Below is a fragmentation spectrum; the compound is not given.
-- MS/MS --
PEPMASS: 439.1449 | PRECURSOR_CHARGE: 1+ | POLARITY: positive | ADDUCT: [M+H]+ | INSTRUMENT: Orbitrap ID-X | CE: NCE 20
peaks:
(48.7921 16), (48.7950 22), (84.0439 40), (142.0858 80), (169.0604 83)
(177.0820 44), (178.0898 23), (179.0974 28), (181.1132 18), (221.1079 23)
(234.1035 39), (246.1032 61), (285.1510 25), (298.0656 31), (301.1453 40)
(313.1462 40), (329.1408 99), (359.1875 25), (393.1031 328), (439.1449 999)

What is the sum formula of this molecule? C19H23FN4O5S. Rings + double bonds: 10. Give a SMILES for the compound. CCOC(=O)C1=CN(CC(=O)N2CCN(c3ccc(F)cc3)CC2)S(=O)(=O)N=C1C.
